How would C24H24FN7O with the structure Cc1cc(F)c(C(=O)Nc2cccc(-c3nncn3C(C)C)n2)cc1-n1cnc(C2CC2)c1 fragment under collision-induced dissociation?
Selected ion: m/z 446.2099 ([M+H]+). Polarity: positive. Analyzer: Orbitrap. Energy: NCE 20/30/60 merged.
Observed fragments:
s 30-100% at m/z 145.0509 [C7H5N4+] / 163.0614 / 215.0981 [C13H12FN2+] / 243.0930 [C14H12FN2O+] / 404.1635 [C21H19FN7O+] / 446.2111 [C24H25FN7O+].
m 5-30% at m/z 82.0651 / 217.1138 [C13H14FN2+].
